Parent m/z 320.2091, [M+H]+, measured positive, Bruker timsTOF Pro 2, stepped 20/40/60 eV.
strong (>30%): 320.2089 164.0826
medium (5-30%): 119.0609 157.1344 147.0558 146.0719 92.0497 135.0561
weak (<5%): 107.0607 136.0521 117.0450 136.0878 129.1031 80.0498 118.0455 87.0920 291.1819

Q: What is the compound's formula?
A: C16H25N5O2
Q: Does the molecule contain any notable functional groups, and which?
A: amide, secondary amine, tertiary amine, piperazine, pyrrolidine, pyrazole
Q: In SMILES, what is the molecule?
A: O=C(c1cn[nH]c1C1CCNC1)N1CCN(C2CCOC2)CC1
Q: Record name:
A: 1-(oxolan-3-yl)-4-[5-(pyrrolidin-3-yl)-1H-pyrazole-4-carbonyl]piperazine
